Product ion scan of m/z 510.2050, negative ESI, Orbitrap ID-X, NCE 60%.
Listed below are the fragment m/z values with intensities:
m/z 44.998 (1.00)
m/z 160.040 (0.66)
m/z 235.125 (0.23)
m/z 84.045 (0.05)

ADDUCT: [M+HCOO]-
NEUTRAL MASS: 465.2064
FORMULA: C26H28FN3O4
SMILES: c1cc(C)cc2c1C(=O)N(CCCC(=O)N1CCC(C(=O)NCc3ccc(F)cc3)CC1)C2=O
